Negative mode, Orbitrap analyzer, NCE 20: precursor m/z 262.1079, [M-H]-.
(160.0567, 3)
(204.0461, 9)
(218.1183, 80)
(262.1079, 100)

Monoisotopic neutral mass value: 263.1158. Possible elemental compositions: C9H18ClN5O2 (+1.0 ppm), C14H17NO4 (-2.2 ppm), C7H17N7O2S (-4.8 ppm); 9 CHNOPSFCl formulas within 5 ppm. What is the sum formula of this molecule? C14H17NO4. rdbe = 7. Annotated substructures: carboxylic acid; amide; pyrrolidine; furan. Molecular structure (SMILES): O=C(O)C1CC2CCCCC2N1C(=O)c1ccco1.
